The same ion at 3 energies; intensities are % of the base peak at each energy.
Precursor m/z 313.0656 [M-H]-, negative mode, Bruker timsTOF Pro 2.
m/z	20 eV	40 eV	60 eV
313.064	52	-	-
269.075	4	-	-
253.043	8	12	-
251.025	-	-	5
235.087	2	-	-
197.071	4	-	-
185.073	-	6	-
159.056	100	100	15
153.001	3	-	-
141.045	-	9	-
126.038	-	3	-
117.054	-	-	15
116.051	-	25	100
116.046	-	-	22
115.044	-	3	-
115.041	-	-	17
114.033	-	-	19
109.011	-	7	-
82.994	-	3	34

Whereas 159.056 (C9H7N2O-) is the most intense fragment under gentle conditions, 116.051 (C8H6N-) prevails under harsh ones.
Propose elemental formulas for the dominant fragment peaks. 253.043 C14H9N2OS-; 159.056 C9H7N2O-; 116.051 C8H6N-; 114.033 C8H4N-; 82.994 C4H3S-. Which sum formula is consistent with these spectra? C16H14N2O3S. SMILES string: C(=O)(NC(CC(=O)O)c1cccs1)c1ccc2cc[nH]c2c1.
